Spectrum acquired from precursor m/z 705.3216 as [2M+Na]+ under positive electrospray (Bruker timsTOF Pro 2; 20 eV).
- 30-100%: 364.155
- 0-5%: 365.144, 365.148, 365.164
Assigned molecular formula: C18H20FN5O. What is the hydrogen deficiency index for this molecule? 11.
